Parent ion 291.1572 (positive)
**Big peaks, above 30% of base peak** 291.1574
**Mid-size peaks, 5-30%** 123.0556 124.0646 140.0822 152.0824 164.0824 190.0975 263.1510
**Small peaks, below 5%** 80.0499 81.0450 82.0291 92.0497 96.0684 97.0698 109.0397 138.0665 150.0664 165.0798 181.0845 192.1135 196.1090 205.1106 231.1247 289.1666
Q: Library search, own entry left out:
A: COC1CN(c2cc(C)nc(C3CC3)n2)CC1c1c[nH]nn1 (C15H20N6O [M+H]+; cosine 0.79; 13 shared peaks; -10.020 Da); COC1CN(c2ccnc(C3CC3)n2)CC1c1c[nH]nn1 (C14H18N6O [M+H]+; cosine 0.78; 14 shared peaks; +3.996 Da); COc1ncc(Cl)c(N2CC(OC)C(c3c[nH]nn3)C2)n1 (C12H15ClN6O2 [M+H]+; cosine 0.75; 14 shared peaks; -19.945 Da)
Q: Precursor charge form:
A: [M+H]+
Q: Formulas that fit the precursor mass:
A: C13H18N6O2 (+2.8 ppm), C13H26N2OS2 (+4.4 ppm), C8H19ClN10 (+5.7 ppm); 21 CHNOPSFCl formulas within 10 ppm
Q: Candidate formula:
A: C13H18N6O2
Q: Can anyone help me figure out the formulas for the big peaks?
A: 164.0824 C8H10N3O+, 152.0824 C7H10N3O+, 123.0556 C6H7N2O+
Q: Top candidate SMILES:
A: COc1nc(C)cc(N2CC(OC)C(c3c[nH]nn3)C2)n1
Q: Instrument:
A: Bruker timsTOF Pro 2
Q: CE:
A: 20/40/60 eV combined
Q: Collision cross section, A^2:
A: 167.5
